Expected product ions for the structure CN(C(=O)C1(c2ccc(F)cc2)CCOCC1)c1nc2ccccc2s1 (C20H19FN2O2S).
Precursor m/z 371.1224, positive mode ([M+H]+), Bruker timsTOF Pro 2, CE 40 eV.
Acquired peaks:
**LARGE** 109.045; 121.045; 123.061; 135.061; 149.077; 165.049; 179.087
**MEDIUM** 146.053; 151.056; 151.092; 161.077
**SMALL** 103.054; 123.025; 129.071; 150.025
Ion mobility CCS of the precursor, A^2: 185.0
